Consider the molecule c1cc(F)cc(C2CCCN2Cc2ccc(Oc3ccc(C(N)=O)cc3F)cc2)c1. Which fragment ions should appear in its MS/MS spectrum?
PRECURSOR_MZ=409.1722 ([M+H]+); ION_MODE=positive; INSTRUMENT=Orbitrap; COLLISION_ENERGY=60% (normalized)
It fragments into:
|m/e|rel. int. (%)|Ion|
|:-:|:-:|:-:|
|244.0768|100|C14H11FNO2+|
|173.0760|11|C12H10F+|
|153.0696|4||
|199.0552|3|C13H8FO+|
|201.0708|2|C13H10FO+|
|171.0603|2|C12H8F+|
